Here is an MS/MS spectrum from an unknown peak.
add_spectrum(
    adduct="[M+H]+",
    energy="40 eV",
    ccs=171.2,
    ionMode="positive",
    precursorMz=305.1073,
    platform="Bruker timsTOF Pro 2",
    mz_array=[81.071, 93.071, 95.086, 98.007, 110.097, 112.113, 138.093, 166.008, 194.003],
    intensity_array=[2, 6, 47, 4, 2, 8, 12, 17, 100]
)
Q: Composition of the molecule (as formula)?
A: C14H16N4O2S
Q: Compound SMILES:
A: O=C(Nc1nnc(-c2ccco2)s1)N1CC2CCCC2C1
